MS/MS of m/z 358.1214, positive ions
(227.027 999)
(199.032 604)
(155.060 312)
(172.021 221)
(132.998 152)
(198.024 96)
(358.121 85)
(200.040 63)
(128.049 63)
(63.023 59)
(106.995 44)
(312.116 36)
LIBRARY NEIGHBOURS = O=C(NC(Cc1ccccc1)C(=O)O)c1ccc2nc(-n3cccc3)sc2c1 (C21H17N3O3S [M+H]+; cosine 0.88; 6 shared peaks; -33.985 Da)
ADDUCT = [M+H]+
FORMULA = C18H19N3O3S
FRAGMENTS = 227.027 C12H7N2OS+; 200.040 C11H8N2S+; 199.032 C11H7N2S+; 198.024 C11H6N2S+; 132.998 C7H3NS+
CLASS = Carboxylic acids and derivatives / Amino acids, peptides, and analogues
SMILES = CCC(C)C(NC(=O)c1ccc2nc(-n3cccc3)sc2c1)C(=O)O
INSTRUMENT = Orbitrap ID-X, MSn scans merged into one pseudo-MS2
COLLISION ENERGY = stepped or merged NCE 20/30/40/60
